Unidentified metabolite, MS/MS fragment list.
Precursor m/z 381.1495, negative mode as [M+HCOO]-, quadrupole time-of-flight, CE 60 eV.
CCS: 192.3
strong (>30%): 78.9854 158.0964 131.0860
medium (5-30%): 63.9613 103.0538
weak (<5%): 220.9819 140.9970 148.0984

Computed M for [M+HCOO]-: 381.1495 - 44.9982 = 336.1513
Accurate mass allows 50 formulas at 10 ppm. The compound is C17H24N2O3S (+1.6 ppm, 7 rings plus double bonds).
Interpreting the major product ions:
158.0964 C11H12N-, loss of C7H13NO5S
131.0860 C10H11-, loss of C8H14N2O5S
103.0538 C8H7-, loss of C10H18N2O5S
78.9854 CH3O2S-, loss of C17H22N2O3
63.9613 O2S-, loss of C18H25N2O3
Here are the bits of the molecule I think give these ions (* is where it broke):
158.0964 *N1CCC=C(c2ccccc2)C1
103.0538 *C=C(*)c1ccccc1
78.9854 *S(C)(=O)=O
Taken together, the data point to N-(4-methanesulfonylbutan-2-yl)-5-phenyl-1,2,3,6-tetrahydropyridine-1-carboxamide (C17H24N2O3S; CC(CCS(C)(=O)=O)NC(=O)N1CCC=C(c2ccccc2)C1).
